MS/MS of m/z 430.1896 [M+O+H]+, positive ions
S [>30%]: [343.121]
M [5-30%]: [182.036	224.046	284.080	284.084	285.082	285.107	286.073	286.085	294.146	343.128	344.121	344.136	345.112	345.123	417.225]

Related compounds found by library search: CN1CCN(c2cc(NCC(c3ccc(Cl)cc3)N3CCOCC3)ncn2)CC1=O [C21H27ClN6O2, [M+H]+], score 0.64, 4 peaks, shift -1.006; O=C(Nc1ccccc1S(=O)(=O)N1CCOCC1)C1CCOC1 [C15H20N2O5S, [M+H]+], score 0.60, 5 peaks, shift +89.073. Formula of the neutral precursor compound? C23H28ClN3O2. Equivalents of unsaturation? 11. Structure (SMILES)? CC(=O)NC(CC(=O)NCC(c1ccccc1)N1CCCC1)c1ccc(Cl)cc1. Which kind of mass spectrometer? Bruker timsTOF Pro 2. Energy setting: 20 eV. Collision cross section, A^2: 207.6.
